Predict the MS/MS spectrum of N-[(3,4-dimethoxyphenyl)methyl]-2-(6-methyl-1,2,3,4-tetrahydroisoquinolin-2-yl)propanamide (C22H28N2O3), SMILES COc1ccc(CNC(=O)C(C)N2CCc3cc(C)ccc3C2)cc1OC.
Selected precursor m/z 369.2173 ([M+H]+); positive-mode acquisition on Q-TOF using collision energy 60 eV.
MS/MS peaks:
major (30-100%): [174.1283 [C12H16N+]; 151.0760 [C9H11O2+]; 131.0859 [C10H11+]; 107.0496 [C7H7O+]; 91.0546 [C7H7+]]
moderate (5-30%): [144.0813 [C10H10N+]; 119.0860 [C9H11+]; 133.1014 [C10H13+]; 108.0569 [C7H8O+]; 159.1045 [C11H13N+]; 135.0446 [C8H7O2+]; 116.0623 [C9H8+]; 142.0782 [C11H10+]; 129.0704 [C10H9+]; 105.0702 [C8H9+]; 90.0470 [C7H6+]]
CCS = 198.2
